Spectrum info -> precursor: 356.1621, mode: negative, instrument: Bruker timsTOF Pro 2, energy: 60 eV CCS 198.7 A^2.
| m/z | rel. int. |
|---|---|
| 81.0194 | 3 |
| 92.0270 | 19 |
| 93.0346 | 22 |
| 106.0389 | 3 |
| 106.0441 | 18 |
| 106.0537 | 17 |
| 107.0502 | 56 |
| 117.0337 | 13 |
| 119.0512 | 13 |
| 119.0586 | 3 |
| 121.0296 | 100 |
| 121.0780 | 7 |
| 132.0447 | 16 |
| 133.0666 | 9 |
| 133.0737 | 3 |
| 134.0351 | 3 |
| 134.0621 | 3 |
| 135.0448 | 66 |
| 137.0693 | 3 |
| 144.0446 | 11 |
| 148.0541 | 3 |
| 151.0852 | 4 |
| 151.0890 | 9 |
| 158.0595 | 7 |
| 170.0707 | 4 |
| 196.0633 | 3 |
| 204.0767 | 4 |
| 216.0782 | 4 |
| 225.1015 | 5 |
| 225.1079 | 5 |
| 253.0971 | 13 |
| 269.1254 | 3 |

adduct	[M-H]-
formula	C19H23N3O4
smiles	Cn1cc(C(=O)N2CCOC(c3cccc(O)c3)C2)c(C2CCOC2)n1
name	3-{4-[1-methyl-3-(oxolan-3-yl)-1H-pyrazole-4-carbonyl]morpholin-2-yl}phenol
